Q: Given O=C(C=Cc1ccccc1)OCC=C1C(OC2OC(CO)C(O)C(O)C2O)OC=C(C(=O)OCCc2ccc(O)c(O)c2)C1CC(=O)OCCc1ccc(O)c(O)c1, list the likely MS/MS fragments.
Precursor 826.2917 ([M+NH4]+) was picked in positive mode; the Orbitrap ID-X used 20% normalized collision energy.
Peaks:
# high [above 30% of base peak]
137.060 [C8H9O2+], 131.049 [C9H7O+]
# mid [5-30%]
267.102 [C17H15O3+], 433.129 [C25H21O7+], 303.087 [C16H15O6+]
# low [below 5%]
273.113 [C16H17O4+], 345.098 [C18H17O7+]
